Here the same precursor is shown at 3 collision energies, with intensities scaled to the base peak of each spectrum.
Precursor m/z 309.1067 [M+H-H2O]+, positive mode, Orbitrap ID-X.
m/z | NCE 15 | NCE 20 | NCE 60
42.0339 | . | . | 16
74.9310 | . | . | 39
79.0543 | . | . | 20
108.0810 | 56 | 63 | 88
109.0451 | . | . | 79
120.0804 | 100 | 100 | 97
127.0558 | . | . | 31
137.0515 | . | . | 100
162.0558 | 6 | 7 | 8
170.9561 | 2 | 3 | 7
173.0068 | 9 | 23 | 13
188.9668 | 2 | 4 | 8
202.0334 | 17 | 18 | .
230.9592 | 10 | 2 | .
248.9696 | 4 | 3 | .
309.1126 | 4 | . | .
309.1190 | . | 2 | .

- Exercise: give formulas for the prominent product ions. 202.0334 C8H9FNO2S+, 173.0068 C7H6FO2S+, 120.0804 C8H10N+, 109.0451 C7H6F+, 108.0810 C7H10N+, 79.0543 C6H7+, 42.0339 C2H4N+
- Empirical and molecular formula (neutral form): C15H19FN2O3S
- Putative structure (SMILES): Cc1cc(S(=O)(=O)NCCC(O)c2cccn2C)ccc1F
